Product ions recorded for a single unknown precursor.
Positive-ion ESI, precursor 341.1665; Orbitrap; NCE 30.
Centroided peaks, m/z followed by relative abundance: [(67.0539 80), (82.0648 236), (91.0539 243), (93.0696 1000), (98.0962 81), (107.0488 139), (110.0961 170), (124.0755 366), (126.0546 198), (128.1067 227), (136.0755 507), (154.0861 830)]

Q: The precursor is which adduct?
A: [M+H]+
Q: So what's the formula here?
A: C17H22F2N2O3
Q: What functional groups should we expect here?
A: urea; benzene ring; piperidine; aryl fluoride
Q: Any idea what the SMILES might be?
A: CC(COc1ccc(F)cc1F)NC(=O)N1CCC2(CCO2)CC1
